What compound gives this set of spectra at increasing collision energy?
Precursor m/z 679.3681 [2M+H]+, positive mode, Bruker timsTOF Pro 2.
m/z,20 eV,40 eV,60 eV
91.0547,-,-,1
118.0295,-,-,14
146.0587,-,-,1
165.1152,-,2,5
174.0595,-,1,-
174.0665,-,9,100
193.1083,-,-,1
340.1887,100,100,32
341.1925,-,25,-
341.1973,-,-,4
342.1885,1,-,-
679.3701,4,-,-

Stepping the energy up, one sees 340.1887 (C17H22N7O+) lose its lead to 174.0665 (C9H8N3O+).
{"fragments": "340.1887 C17H22N7O+, 174.0665 C9H8N3O+", "formula": "C17H21N7O", "smiles": "CCn1nnc2cc(C(=O)N3CCC(c4nncn4C)CC3)ccc21"}
